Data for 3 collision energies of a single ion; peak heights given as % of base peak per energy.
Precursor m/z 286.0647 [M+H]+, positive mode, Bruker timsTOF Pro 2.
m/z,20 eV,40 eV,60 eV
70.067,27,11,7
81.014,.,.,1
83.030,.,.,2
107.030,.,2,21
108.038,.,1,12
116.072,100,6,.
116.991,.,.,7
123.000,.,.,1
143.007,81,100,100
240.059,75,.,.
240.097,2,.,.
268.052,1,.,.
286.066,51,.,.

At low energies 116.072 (C5H10NO2+) dominates the spectrum; 143.007 (C7H5ClF+) does so at high energies.
fragments: 240.059 C12H12ClFNO+; 143.007 C7H5ClF+; 116.072 C5H10NO2+; 108.038 C7H5F+; 107.030 C7H4F+; 70.067 C4H8N+
formula: C13H13ClFNO3
smiles: O=C(O)C1CCCN1C(=O)Cc1ccc(F)cc1Cl
